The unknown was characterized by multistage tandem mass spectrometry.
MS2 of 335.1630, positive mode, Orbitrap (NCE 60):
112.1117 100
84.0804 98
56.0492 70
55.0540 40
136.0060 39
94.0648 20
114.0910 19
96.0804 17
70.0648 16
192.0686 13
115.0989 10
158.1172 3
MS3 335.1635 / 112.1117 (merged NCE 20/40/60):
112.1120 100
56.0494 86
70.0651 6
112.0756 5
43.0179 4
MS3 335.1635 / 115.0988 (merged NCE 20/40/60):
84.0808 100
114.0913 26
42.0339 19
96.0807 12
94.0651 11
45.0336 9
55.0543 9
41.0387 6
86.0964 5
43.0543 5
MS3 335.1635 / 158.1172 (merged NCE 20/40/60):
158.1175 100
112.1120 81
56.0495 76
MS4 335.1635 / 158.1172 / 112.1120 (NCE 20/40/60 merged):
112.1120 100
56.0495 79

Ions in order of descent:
C14H27N2O5S+, minus C7H13NO5S gives C7H14N+
C14H27N2O5S+, minus C8H14NO4S gives C6H13NO+
C14H27N2O5S+, minus C6H11NO3S gives C8H16NO2+, minus CH2O2 gives C7H14N+
Adduct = [M+H]+
Formula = C14H26N2O5S
Smiles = CC1(C)CCN(S(=O)(=O)N2CCOC(C)(C)C2)C(C(=O)O)C1
